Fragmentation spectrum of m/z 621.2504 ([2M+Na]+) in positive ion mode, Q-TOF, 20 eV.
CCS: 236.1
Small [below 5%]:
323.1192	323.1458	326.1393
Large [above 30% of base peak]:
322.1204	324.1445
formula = C13H21N3O3S
precursor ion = C26H42N6NaO6S2+
